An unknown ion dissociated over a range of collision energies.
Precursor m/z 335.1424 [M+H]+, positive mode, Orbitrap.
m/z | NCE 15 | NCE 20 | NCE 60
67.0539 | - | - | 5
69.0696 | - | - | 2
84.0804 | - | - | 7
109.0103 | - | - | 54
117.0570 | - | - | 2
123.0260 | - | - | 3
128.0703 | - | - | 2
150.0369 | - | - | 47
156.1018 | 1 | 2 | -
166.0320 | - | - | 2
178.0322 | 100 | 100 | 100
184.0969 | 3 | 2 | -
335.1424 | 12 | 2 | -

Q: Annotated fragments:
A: 178.0322 C9H8NOS+; 150.0369 C8H8NS+
Q: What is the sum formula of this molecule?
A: C17H22N2O3S
Q: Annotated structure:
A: CCOC(=O)C1CCN(C(=O)c2cc3sc(C)cc3n2C)CC1
